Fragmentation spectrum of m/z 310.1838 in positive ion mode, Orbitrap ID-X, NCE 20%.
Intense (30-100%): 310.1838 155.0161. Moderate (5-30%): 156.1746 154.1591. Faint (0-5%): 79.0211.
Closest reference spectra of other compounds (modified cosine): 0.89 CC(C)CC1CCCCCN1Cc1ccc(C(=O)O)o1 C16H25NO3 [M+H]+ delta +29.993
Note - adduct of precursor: [M+H]+
Deduce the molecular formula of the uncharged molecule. C17H27NO2S
Fragmentation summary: 156.1746 C10H22N+; 155.0161 C7H7O2S+; 154.1591 C10H20N+
Which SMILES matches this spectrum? Cc1sc(C(=O)O)cc1CN1CCCC(C(C)(C)C)CC1
